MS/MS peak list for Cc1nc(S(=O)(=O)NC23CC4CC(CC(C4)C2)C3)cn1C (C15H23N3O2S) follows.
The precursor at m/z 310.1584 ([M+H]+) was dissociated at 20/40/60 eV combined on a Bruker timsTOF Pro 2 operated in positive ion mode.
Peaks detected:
- S, over 30%: 135.1180
- M, 5 to 30%: 310.1597; 107.0864; 93.0709; 79.0555
- W, up to 5%: 91.0553; 77.0400
CCS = 177.8
